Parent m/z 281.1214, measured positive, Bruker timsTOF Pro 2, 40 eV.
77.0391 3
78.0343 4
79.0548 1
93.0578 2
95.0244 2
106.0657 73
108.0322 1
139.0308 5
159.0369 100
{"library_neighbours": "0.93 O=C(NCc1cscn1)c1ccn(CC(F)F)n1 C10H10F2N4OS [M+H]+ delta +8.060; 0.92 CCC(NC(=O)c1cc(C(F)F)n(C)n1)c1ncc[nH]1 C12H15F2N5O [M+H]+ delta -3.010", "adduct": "[M+H]+", "candidate_formulas": "C12H21FO4S (-1.2 ppm), C13H14F2N4O (+2.0 ppm), C13H17FN4S (-6.0 ppm); 21 CHNOPSFCl formulas within 10 ppm", "formula": "C13H14F2N4O", "precursor_ion": "C13H15F2N4O+", "smiles": "O=C(NCCc1cccnc1)c1ccn(CC(F)F)n1"}
